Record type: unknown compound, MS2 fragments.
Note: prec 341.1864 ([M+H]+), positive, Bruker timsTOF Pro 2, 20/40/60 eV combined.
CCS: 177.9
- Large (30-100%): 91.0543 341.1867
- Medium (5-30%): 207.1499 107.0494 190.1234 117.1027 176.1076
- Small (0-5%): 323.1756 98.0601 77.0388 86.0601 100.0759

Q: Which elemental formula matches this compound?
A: C20H24N2O3
Q: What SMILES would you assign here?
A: O=C(Cc1ccccc1O)NCC1CN(Cc2ccccc2)CCO1
Q: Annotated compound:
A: N-[(4-benzylmorpholin-2-yl)methyl]-2-(2-hydroxyphenyl)acetamide
